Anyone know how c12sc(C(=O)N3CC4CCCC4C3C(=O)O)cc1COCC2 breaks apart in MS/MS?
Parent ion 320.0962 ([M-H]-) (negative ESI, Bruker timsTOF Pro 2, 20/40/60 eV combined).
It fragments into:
S, above 30% of base peak: 109.012 [C6H5S-] 139.023 [C7H7OS-] 200.109 246.097 [C14H16NOS-] 276.107 [C15H18NO2S-] 320.098 [C16H18NO4S-]
M, 5-30%: 194.065 [C10H12NOS-]
W, below 5%: 132.045 136.077 [C8H10NO-]
CCS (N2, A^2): 180.6
